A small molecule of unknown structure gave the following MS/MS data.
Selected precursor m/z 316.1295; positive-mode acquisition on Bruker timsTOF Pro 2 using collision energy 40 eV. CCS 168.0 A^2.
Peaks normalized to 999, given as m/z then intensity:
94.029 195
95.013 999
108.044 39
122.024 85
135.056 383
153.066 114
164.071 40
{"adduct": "[M+H]+", "formula": "C16H17N3O4", "smiles": "CNC(=O)c1cc(OC2CCN(C(=O)c3ccco3)C2)ccn1"}
